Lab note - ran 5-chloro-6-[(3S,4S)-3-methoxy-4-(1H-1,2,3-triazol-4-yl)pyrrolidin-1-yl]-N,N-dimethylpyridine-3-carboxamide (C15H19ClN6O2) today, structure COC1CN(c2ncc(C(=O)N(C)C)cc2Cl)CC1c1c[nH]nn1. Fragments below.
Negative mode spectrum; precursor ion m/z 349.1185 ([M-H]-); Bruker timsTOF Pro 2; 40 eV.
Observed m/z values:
> 106.0423|31
> 123.0447|92
> 162.0646|26
> 162.0691|33
> 198.0437|100 [C8H9ClN3O-]
> 226.0965|37 [C13H12N3O-]
> 226.1005|33
> 317.0923|40 [C14H14ClN6O-]
CCS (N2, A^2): 183.9
